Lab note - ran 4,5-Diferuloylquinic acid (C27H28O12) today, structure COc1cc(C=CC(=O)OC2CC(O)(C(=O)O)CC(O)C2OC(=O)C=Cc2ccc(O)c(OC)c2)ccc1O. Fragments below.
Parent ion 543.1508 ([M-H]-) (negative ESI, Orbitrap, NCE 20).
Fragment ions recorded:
> 30 %: 173.045	193.050	367.101
5–30 %: 137.024	155.035	349.090
